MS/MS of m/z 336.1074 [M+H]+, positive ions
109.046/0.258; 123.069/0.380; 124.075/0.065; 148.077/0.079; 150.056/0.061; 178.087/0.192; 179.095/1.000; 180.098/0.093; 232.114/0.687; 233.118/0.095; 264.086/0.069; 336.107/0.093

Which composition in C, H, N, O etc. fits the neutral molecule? C17H18FNO3S
Elemental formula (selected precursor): C17H19FNO3S+
Fragmentation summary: 264.086 C14H15FNOS+, 179.095 C10H13NO2+, 109.046 C7H6F+
Q: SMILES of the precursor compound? O=C(Nc1ccccc1OC)C(C)S(=O)Cc1ccccc1F
Instrument: Bruker timsTOF Pro 2
Collision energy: 20 eV
CCS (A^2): 170.0
